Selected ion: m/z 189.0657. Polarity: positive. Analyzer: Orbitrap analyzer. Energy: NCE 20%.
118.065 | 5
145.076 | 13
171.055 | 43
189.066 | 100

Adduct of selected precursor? [M+H]+. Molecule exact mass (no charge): 188.0586. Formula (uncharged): C10H8N2O2. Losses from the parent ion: H2O (water) to 171.055; CO2 (carbon dioxide) to 145.076. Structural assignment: c1(-n2nccc2C(=O)O)ccccc1.
